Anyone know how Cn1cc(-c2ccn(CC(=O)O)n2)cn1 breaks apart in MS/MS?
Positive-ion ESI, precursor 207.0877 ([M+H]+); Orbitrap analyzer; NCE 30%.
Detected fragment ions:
161.0820 999 (C8H9N4+); 207.0878 146 (C9H11N4O2+); 93.0444 108 (C5H5N2+); 134.0711 55;
133.0632 52; 120.0553 44
